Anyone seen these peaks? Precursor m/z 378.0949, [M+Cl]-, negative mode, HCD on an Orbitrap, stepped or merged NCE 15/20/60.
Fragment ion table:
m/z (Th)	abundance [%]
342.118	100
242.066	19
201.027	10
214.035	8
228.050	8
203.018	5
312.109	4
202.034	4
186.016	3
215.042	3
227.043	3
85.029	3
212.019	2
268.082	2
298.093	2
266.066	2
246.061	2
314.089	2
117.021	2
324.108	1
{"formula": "C14H16F3N5O2", "smiles": "FC(F)(F)c1nc(N2CCOC3(CCCOC3)C2)c2[nH]cnc2n1"}
